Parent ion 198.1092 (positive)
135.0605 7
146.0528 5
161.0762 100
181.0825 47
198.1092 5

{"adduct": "[M+H]+", "candidate_formulas": "C11H13F2N (+1.6 ppm), C6H11N7O (-3.0 ppm), C5H15N3O5 (+3.8 ppm), C8H14F3NO (-4.2 ppm)", "formula": "C11H13F2N", "fragments": "181.0825 C11H11F2+, 161.0762 C11H10F+, 146.0528 C10H7F+", "name": "Mofegiline", "smiles": "NCC(=CF)CCc1ccc(F)cc1", "instrument": "Orbitrap ID-X", "collision_energy": "15% (normalized)"}
